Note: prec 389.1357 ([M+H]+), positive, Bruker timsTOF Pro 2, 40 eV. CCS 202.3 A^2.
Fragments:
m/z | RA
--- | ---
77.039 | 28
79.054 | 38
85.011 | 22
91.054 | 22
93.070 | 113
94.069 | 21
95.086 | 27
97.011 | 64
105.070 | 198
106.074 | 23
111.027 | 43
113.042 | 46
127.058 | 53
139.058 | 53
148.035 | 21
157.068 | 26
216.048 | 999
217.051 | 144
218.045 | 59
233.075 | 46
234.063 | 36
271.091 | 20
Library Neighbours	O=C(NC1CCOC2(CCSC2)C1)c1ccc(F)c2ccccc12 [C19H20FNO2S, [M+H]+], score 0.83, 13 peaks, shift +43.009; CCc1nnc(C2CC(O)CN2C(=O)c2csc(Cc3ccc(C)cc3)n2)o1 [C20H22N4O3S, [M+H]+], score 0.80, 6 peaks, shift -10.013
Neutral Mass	388.1279
Formula	C20H24N2O2S2
Smiles	Cc1ccc(Cc2nc(C(=O)NC3CCOC4(CCSC4)C3)cs2)cc1
